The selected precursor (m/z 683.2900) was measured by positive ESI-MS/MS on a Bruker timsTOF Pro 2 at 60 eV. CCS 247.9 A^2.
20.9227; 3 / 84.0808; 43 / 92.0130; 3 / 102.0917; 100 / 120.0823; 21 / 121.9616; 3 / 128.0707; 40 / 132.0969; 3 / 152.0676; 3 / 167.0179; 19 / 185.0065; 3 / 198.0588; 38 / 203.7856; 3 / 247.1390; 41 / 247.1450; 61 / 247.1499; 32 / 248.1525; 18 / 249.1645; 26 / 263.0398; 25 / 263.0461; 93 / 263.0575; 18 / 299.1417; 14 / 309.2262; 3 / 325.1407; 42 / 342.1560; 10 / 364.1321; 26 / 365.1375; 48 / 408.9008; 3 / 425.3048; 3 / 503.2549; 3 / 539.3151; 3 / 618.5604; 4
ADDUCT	[2M+H]+
NEUTRAL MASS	341.1409
FORMULA	C15H23N3O4S
SMILES	CNS(=O)(=O)Cc1ccc(CNC(=O)N2CCC(O)CC2)cc1
